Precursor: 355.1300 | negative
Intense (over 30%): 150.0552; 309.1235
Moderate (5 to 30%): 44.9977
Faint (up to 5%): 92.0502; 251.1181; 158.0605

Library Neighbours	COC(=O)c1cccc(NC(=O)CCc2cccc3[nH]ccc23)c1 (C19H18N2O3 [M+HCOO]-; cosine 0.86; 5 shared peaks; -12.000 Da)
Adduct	[M+HCOO]-
Candidate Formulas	C18H18N2O3 (+0.2 ppm), C6H18F4N8S (+2.2 ppm), C13H27ClN2S2 (+4.4 ppm); 19 CHNOPSFCl formulas within 5 ppm
Formula	C18H18N2O3
Fragments	309.1235 C18H17N2O3-
Neutral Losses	CH2O2 (formic acid from the adduct) to 309.1235
Smiles	O=C(COc1ccccc1)NC1CC(=O)N(c2ccccc2)C1
Name	N-(5-oxo-1-phenylpyrrolidin-3-yl)-2-phenoxyacetamide
Instrument	Orbitrap ID-X
Collision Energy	NCE 20%
